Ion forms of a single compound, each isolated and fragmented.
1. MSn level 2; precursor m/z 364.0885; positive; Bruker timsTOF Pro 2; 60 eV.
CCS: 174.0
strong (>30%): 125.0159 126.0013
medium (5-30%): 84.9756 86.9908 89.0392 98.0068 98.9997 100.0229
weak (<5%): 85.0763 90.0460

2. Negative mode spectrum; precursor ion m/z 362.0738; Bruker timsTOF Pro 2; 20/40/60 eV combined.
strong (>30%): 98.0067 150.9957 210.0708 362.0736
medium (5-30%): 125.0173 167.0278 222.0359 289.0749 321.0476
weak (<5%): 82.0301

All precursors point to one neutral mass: 363.0812 from 364.0885 as [M+H]+; 363.0811 from 362.0738 as [M-H]-.
Q: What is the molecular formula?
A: C17H18ClN3O2S
Q: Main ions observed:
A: from the [M+H]+ precursor, 126.0013 C5H4NOS+; 125.0159 C7H6Cl+; 100.0229 C4H6NS+; 98.0068 C4H4NS+; 89.0392 C7H5+
Q: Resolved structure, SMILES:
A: Cc1nscc1C(=O)N1CCN(C(=O)Cc2cccc(Cl)c2)CC1
Q: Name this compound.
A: 2-(3-chlorophenyl)-1-[4-(3-methyl-1,2-thiazole-4-carbonyl)piperazin-1-yl]ethan-1-one
